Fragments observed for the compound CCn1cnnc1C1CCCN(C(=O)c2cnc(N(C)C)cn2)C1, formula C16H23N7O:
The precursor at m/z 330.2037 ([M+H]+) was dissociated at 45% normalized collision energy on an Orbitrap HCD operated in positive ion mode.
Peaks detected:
207.1243 | 3 <C10H15N4O+>
168.0769 | 100
164.1184 | 4 <C9H14N3+>
150.0663 | 38 <C7H8N3O+>
140.0819 | 60
95.0604 | 75 <C5H7N2+>
80.0370 | 3 <C4H4N2+>
